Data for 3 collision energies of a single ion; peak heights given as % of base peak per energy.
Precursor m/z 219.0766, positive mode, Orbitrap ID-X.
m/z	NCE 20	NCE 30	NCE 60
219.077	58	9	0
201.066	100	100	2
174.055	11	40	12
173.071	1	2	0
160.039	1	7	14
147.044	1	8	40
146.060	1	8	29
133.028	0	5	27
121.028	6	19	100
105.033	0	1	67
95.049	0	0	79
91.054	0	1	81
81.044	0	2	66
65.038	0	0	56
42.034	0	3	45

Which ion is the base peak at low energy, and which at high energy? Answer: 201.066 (C11H9N2O2+) and 121.028 (C7H5O2+), respectively.
- How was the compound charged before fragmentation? [M+H]+
- Predicted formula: C11H10N2O3
- SMILES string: Cn1cc(Oc2ccccc2C(=O)O)cn1
